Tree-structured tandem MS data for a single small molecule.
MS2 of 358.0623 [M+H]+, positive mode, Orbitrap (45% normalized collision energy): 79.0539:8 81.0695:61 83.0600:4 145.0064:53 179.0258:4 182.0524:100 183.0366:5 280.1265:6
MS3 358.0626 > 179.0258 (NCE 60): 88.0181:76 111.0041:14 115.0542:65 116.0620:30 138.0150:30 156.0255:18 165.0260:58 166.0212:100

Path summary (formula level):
C14H17ClN3O4S+ -(C4H9N3O3S)-> C10H8ClO+
formula: C14H16ClN3O4S
smiles: c1c(Cl)cccc1CC(CNS(=O)(=O)c1cnn(C)c1)C(=O)O
